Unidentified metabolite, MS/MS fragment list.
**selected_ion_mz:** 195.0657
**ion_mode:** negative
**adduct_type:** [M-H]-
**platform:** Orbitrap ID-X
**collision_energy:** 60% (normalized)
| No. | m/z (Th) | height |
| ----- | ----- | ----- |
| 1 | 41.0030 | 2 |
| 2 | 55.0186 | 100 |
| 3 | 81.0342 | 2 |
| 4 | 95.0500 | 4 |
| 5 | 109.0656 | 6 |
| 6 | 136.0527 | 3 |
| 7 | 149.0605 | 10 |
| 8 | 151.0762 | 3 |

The [M-H]- assignment implies a neutral mass of 195.0657 + 1.0073 = 196.0730 Da.
We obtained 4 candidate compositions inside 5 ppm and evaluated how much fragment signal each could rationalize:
C5H13ClN4O2 +1.4 ppm, 78%
C8H14F2OS -1.9 ppm, 88%
C10H12O4 -3.0 ppm, 100%
C11H13FS +4.0 ppm, 0%
In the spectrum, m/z 149.0605 is attributed to C9H9O2- from C10H12O4, which C8H14F2OS cannot reproduce.
Consensus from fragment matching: C10H12O4 (-3.0 ppm error, RDBE 5).
Main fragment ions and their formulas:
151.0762 C9H11O2-, loss of carbon dioxide (CO2)
149.0605 C9H9O2-, loss of formic acid (or H2O + CO) (CH2O2)
109.0656 C7H9O-, loss of C3H2O3
Q: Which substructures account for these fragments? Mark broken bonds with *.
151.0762 *c1c(C)c(C)c(O)c(C)c1O
149.0605 *c1c(C)c(C)c(O)c(C)c1O
Anyone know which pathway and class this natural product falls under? Shikimates and Phenylpropanoids > Phenolic acids (C6-C1)
The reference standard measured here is 2,4-dihydroxy-3,5,6-trimethylbenzoic acid, C10H12O4, Cc1c(C)c(C(=O)O)c(O)c(C)c1O.
